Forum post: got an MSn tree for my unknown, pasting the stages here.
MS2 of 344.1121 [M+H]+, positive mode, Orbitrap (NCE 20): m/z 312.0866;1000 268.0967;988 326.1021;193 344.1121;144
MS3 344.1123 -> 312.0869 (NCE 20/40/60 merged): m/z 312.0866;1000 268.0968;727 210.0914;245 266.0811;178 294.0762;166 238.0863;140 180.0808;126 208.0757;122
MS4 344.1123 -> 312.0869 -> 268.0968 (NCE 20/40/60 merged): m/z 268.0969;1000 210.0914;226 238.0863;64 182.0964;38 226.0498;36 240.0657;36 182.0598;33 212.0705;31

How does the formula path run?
C18H18NO6+ -(CH4O)-> C17H14NO5+ -(CO2)-> C16H14NO3+
{"formula": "C18H17NO6", "smiles": "COC(=O)c1cc(-c2cc3c(cc2C(=O)O)OCO3)n2c1CCCC2", "name": "6-(1-(Methoxycarbonyl)-5,6,7,8-tetrahydroindolizin-3-yl)benzo[d][1,3]dioxole-5-carboxylic acid"}
